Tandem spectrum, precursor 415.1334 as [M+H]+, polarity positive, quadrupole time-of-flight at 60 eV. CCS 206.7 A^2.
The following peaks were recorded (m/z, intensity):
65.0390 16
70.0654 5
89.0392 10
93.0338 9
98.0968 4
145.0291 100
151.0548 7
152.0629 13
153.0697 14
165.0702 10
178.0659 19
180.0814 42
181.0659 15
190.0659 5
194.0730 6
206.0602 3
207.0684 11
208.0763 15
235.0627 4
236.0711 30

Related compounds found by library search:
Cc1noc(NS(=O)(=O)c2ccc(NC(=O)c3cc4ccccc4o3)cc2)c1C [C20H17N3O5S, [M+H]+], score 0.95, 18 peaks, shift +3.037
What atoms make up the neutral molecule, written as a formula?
C21H22N2O5S
Which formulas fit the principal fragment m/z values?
236.0711 C15H10NO2+, 145.0291 C9H5O2+, 65.0390 C5H5+
Can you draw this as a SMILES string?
CC1CN(S(=O)(=O)c2ccc(NC(=O)c3cc4ccccc4o3)cc2)CC(C)O1
